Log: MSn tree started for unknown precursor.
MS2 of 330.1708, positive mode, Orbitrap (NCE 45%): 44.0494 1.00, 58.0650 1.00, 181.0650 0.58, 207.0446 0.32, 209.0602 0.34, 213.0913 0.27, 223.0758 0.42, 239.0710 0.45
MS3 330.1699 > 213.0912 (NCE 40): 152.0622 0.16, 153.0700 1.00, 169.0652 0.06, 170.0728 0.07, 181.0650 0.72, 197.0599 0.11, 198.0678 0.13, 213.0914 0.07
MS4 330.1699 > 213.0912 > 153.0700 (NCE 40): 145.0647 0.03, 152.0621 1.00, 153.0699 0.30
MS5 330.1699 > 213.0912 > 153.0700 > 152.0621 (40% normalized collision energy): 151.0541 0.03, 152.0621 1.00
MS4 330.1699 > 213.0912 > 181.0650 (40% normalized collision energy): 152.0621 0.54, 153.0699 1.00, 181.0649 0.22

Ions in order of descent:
C19H24NO4+ -(C5H11NO2)-> C14H13O2+ -(C2H4O2)-> C12H9+ -(H)-> C12H8+
C19H24NO4+ -(C5H11NO2)-> C14H13O2+ -(CH4O)-> C13H9O+
ADDUCT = [M+H]+
FORMULA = C19H23NO4
CLASS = Morphinans
NAME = Sinomenine
SMILES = COC1=CC2C3Cc4ccc(OC)c(O)c4C2(CCN3C)CC1=O
REPORTED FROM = Sinomenium acutum, Stephania cephalantha
